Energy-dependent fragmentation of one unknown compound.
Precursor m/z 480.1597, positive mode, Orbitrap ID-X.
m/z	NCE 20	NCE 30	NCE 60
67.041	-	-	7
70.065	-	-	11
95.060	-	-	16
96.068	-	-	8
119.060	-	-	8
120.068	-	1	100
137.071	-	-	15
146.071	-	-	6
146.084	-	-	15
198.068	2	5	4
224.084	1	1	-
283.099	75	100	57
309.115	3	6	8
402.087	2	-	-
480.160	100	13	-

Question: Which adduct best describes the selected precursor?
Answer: [M+H]+
Question: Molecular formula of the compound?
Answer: C25H23ClFN5O2
Question: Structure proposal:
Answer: c1cc(Cl)ccc1OCCN1CCN(c2ccc(-c3nc(-c4cccc(F)c4)no3)cn2)CC1
Question: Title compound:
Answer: 1-[2-(4-chlorophenoxy)ethyl]-4-{5-[3-(3-fluorophenyl)-1,2,4-oxadiazol-5-yl]pyridin-2-yl}piperazine
